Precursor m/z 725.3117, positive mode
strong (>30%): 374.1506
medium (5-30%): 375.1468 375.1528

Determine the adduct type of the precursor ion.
[2M+Na]+
Formula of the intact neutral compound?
C17H25N3O3S
Assigned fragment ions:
374.1506 C17H25N3NaO3S+
Instrument:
Bruker timsTOF Pro 2
Which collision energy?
60 eV
Collision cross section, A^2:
266.4
